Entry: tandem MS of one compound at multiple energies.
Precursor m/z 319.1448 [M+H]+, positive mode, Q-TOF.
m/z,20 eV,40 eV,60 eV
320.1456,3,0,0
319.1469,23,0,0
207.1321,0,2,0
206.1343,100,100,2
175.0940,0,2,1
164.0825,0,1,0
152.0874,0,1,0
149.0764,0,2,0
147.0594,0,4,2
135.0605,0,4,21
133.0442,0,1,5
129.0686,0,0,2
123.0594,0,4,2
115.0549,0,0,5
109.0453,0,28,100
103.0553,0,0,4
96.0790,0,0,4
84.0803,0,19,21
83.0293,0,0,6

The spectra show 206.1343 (C13H17FN+) as the strongest signal at low energy, with 109.0453 (C7H6F+) taking its place at high energy.
Fragments: 206.1343 C13H17FN+; 135.0605 C9H8F+; 109.0453 C7H6F+; 84.0803 C5H10N+
Formula: C17H19FN2O3
Name: 2-({2-[(2-fluorophenyl)methyl]piperidin-1-yl}methyl)-1,3-oxazole-4-carboxylic acid
Smiles: O=C(O)c1coc(CN2CCCCC2Cc2ccccc2F)n1
